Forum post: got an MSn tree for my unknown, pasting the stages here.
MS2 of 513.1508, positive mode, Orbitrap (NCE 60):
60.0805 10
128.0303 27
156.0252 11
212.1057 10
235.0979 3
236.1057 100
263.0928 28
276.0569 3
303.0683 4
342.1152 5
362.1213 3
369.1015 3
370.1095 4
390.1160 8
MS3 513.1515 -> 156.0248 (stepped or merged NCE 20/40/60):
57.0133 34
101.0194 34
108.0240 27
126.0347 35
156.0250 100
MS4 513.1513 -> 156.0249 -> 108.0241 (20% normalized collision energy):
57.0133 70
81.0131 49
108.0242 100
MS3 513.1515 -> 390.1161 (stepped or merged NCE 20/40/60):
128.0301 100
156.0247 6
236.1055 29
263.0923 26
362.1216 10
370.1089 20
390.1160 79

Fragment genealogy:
C24H23F2N6O3S+ -(C3H9NO2S)-> C21H14F2N5O+
Question: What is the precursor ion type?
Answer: [M+H]+
Question: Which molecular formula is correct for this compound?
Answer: C24H22F2N6O3S
Question: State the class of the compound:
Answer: Organic oxygen compounds > Organooxygen compounds > Carbonyl compounds
Question: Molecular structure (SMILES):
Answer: CCN(C)S(=O)(=O)Nc1ccc(F)c(C(=O)c2c[nH]c3ncc(-c4cnc(C5CC5)nc4)cc23)c1F
